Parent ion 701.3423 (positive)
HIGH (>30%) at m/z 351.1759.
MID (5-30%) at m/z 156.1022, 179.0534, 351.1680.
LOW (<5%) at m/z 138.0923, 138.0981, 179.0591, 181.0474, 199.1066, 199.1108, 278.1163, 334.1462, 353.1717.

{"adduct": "[2M+H]+", "formula": "C18H26N2O3S", "precursor_ion": "C36H53N4O6S2+", "fragments": "179.0534 C10H11OS+; 156.1022 C8H14NO2+", "smiles": "CC1CCc2c(C(=O)NCC3CCC(C(=O)N(C)C)O3)csc2C1", "instrument": "Bruker timsTOF Pro 2", "collision_energy": "20/40/60 eV combined", "ccs": "270.0"}
